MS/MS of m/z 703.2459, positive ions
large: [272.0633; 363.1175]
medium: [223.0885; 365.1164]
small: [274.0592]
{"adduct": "[2M+Na]+", "formula": "C16H24N2O2S2", "groups": "urea, thioether, benzene ring", "smiles": "CC1CN(C(=O)NCCS(=O)Cc2ccccc2)CC(C)S1", "instrument": "Bruker timsTOF Pro 2", "collision_energy": "40 eV", "ccs": "258.9"}
